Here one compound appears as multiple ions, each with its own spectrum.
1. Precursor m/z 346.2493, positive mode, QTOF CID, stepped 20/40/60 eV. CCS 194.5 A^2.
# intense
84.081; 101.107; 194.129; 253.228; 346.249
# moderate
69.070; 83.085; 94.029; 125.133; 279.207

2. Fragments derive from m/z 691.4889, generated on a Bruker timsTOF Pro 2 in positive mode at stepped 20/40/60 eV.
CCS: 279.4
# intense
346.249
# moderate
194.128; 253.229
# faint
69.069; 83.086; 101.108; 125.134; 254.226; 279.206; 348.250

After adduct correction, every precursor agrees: 345.2420 from 346.2493 as [M+H]+; 345.2408 from 691.4889 as [2M+H]+.
formula	C20H31N3O2
fragments	from the [2M+H]+ precursor, 346.249 C20H32N3O2+; 253.229 C15H29N2O+; 194.128 C10H16N3O+
smiles	C1(C(C)C)CCC(C(=O)N2CCC(NC(=O)c3ccc[nH]3)CC2)CC1
